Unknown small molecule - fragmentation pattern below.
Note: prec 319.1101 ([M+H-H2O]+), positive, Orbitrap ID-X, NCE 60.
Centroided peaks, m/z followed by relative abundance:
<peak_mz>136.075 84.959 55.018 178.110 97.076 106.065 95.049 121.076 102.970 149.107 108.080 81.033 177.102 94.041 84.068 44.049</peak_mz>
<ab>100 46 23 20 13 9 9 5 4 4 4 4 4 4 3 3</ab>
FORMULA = C16H20N2O4S
SMILES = c1(C(O)CN2CCN(S(=O)(=O)c3ccccc3)CC2)ccco1
